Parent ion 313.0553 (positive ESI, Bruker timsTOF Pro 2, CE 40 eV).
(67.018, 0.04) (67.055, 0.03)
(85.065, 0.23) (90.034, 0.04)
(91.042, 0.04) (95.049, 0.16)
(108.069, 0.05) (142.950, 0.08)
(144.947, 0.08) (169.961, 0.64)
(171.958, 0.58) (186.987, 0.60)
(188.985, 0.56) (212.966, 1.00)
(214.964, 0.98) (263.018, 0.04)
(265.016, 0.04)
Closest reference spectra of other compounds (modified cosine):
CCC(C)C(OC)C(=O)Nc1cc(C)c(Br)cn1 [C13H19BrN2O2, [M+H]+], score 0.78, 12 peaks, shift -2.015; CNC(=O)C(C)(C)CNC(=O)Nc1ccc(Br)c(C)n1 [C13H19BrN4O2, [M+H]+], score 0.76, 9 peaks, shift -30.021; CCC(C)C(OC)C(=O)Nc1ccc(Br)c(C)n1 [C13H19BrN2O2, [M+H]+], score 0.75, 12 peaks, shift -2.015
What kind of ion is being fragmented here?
[M+H]+
What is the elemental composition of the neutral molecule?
C13H17BrN2O2
Structure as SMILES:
COC1(CC(=O)Nc2ccc(Br)c(C)n2)CCC1
